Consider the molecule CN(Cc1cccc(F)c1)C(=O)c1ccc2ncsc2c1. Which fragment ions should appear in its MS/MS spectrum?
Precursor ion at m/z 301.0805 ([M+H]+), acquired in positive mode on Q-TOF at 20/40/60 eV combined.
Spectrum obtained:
109.0451	999
301.0811	437
162.0013	160
83.0293	141
134.0064	64
175.0328	49
CCS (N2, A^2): 169.3
